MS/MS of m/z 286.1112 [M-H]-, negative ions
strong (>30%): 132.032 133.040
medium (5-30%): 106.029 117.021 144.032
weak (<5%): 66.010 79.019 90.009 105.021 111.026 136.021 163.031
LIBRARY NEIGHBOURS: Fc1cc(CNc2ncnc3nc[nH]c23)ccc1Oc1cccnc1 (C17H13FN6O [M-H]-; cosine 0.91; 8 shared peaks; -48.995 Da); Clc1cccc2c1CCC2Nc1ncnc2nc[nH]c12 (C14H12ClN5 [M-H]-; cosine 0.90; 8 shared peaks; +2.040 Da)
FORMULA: C14H14FN5O
GROUPS: methoxy, benzene ring, imidazole, pyrimidine, aryl fluoride
SMILES: COc1ccc(C(C)Nc2ncnc3nc[nH]c23)cc1F
INSTRUMENT: Bruker timsTOF Pro 2
COLLISION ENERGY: 60 eV
CCS: 170.6
